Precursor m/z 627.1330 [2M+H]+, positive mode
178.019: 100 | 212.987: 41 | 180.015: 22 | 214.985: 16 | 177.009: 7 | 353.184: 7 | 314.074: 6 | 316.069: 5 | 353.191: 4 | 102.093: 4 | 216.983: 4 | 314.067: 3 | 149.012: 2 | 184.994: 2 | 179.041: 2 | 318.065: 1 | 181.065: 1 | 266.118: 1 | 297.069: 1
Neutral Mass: 313.0636
Formula: C15H17Cl2NO2
Precursor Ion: C30H35Cl4N2O4+
Fragments: 212.987 C10H7Cl2O+, 177.009 C10H6ClO+, 102.093 C5H12NO+
Groups: amide; benzene ring; aryl chloride
Smiles: C1C(C(=O)NCC2CCOC2)C1c1cccc(Cl)c1Cl
Instrument: Bruker timsTOF Pro 2
Collision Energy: 60 eV
Ccs: 237.1
